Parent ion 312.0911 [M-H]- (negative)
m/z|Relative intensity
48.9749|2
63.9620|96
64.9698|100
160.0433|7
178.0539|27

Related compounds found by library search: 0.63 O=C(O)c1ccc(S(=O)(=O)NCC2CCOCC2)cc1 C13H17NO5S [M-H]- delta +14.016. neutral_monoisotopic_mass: 313.0984. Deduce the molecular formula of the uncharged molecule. C14H19NO5S. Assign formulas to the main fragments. 178.0539 C6H12NO3S-, 160.0433 C6H10NO2S-, 64.9698 HO2S-, 63.9620 O2S-. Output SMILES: O=C(O)c1ccc(CS(=O)(=O)NCCC2CCCO2)cc1. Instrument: Orbitrap ID-X. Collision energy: 60% (normalized).
